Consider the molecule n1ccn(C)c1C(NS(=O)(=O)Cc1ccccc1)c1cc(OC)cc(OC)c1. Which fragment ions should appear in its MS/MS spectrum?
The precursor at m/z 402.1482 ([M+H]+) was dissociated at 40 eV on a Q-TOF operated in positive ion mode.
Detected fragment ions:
dominant, 30-100% | 216.090, 231.114
intermediate, 5-30% | 91.054
minor, 0-5% | 173.071, 173.108, 187.087, 201.066, 215.082
Collision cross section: 192.6
